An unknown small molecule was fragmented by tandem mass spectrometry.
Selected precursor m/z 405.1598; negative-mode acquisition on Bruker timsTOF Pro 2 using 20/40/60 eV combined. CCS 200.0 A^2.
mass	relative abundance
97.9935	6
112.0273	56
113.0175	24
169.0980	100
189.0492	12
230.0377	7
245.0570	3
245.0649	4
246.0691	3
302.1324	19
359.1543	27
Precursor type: [M+HCOO]-
State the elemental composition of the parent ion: C19H25N4O4S-
Which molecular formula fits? C18H24N4O2S
2D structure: CNC(=O)CN(CC(C)C)C(=O)c1cccc(-n2ccnc2SC)c1
